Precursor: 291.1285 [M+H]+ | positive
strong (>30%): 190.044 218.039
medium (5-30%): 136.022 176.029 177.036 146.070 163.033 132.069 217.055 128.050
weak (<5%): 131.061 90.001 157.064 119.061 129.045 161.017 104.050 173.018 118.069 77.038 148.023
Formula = C14H18N4OS
Smiles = CC(C)CNC(=O)CSc1nncn1-c1ccccc1
Instrument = Bruker timsTOF Pro 2
Collision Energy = 40 eV
